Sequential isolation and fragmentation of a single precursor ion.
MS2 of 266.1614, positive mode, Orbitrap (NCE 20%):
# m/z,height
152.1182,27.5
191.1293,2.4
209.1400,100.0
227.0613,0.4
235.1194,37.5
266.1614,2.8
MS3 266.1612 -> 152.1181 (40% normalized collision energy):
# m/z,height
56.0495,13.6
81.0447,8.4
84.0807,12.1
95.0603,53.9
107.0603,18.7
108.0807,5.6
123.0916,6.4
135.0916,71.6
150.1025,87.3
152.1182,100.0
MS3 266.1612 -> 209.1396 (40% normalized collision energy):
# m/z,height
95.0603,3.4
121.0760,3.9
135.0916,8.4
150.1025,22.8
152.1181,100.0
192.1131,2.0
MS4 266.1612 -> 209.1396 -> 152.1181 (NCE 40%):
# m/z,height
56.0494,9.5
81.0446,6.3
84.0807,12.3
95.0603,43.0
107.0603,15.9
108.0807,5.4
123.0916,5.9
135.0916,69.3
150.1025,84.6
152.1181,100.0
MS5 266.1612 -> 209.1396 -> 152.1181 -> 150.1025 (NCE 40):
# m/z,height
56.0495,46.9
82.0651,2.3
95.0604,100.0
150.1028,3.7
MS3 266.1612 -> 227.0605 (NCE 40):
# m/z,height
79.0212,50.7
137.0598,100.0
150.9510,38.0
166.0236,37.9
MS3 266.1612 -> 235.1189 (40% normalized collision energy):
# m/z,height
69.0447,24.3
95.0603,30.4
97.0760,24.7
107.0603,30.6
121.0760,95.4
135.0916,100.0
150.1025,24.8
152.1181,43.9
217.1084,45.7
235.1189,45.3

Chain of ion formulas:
C12H20N5O2+ -(C4H6N2O2)-> C8H14N3+
C12H20N5O2+ -(C2H3NO)-> C10H17N4O+ -(C2H3NO)-> C8H14N3+ -(H2)-> C8H12N3+
C12H20N5O2+ -(CH5N)-> C11H15N4O2+
Adduct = [M+H]+
Formula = C12H19N5O2
Smiles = CNC(=O)NCC(=O)N1CCC(c2cnc[nH]2)CC1
Name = 1-{2-[4-(1H-imidazol-4-yl)piperidin-1-yl]-2-oxoethyl}-3-methylurea
